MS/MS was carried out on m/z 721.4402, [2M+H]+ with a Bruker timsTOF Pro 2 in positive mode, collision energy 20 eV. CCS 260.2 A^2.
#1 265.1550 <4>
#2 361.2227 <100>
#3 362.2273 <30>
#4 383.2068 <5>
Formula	C19H28N4O3
Precursor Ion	C38H57N8O6+
Rdbe	8
Smiles	COc1ccc(CCCNC(=O)NC(C)c2cnn(C)c2C)cc1OC
Name	1-[3-(3,4-dimethoxyphenyl)propyl]-3-[1-(1,5-dimethyl-1H-pyrazol-4-yl)ethyl]urea
